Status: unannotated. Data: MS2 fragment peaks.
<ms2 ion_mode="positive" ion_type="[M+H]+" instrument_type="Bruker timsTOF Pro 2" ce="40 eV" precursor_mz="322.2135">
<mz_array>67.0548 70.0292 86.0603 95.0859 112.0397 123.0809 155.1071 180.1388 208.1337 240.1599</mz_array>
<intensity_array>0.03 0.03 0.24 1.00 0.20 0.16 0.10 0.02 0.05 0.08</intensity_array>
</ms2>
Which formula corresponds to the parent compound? C17H27N3O3. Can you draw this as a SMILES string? COC(=O)C1CCCCCC1NC(=O)CCCn1ccnc1C.
